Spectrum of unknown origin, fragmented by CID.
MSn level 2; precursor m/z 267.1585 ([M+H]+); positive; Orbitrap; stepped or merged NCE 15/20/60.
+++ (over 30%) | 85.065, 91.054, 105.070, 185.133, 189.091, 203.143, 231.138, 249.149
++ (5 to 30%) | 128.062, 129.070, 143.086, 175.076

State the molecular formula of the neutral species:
C15H22O4
Record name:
britannilactone
Structure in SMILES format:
C=C1C(=O)OC2CC(C)=C(C(C)CCCO)C(O)C12
Family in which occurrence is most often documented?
Asteraceae
